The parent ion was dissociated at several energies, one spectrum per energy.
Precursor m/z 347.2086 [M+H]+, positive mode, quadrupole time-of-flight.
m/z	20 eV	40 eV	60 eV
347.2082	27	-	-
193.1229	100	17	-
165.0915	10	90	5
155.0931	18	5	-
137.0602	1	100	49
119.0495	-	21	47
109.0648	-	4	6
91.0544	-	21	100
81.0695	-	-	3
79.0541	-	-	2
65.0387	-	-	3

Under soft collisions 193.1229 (C12H17O2+) leads; under hard collisions 91.0544 (C7H7+) leads.
Determine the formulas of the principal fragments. 193.1229 C12H17O2+, 165.0915 C10H13O2+, 155.0931 C6H11N4O+, 137.0602 C8H9O2+, 119.0495 C8H7O+, 91.0544 C7H7+. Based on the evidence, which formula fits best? C18H26N4O3. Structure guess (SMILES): n1(C)nc(C)c(C(=O)NC(C)c2ccc(OCC)c(OCC)c2)c1N.
